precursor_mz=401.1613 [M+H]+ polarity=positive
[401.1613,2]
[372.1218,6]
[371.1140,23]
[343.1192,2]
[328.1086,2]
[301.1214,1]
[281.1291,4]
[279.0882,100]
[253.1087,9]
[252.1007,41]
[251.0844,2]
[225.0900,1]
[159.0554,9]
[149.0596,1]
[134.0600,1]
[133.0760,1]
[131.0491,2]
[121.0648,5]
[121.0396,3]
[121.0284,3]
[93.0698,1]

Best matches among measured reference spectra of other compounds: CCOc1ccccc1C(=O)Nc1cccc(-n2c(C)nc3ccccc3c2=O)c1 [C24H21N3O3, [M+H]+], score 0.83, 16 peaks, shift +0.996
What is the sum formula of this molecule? C23H20N4O3
DBE: 16
Annotation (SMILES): n1cccc2c(=O)n(-c3ccc(NC(=O)c4ccccc4OCC)cc3)c(C)nc12
Which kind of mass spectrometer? Orbitrap ID-X
Energy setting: 60% (normalized)
